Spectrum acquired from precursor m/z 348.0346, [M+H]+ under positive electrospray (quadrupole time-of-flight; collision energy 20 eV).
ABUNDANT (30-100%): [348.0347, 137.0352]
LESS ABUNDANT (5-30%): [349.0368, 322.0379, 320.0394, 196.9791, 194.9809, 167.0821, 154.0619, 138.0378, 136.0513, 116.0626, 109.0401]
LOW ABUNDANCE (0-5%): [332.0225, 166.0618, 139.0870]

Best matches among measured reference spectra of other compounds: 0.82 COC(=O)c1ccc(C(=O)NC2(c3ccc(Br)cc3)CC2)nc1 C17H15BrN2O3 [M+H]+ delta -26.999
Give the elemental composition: C15H14BrN3O2
Which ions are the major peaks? 154.0619 C6H8N3O2+; 137.0352 C6H5N2O2+; 136.0513 C6H6N3O+
Q: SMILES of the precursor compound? c1(C2(NC(=O)c3ccc(OC)nn3)CC2)cccc(Br)c1
